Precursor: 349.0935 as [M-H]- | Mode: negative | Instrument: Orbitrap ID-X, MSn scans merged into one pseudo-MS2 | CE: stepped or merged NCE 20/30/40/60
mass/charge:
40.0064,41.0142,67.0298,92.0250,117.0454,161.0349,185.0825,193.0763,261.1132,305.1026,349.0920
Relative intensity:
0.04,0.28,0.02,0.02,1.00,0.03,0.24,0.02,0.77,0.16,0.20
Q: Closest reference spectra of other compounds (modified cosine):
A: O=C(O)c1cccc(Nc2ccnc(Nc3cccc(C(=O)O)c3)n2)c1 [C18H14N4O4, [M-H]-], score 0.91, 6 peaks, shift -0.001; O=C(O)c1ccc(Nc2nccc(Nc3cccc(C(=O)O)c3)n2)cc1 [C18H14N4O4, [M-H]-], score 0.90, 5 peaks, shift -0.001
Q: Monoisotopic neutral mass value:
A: 350.1015
Q: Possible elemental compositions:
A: C18H14N4O4 (-2.1 ppm), C18H20ClFN2S (-3.4 ppm), C16H13F3N4O2 (+4.9 ppm); 52 CHNOPSFCl formulas within 5 ppm
Q: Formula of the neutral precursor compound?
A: C18H14N4O4
Q: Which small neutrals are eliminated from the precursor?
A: CO2 (carbon dioxide) to 305.1026
Q: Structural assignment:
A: O=C(O)c1ccc(Nc2ccnc(Nc3cccc(C(=O)O)c3)n2)cc1
